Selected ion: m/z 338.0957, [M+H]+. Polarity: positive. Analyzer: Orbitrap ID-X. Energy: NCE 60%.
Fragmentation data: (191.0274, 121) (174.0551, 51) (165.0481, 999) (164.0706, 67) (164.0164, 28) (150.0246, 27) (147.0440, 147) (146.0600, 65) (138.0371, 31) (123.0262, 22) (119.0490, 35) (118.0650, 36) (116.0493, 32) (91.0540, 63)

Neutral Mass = 337.0885
Precursor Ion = C18H16N3O2S+
Formula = C18H15N3O2S
Smiles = Cc1ccc2nc(NC(=O)Cc3noc4ccc(C)cc34)sc2c1
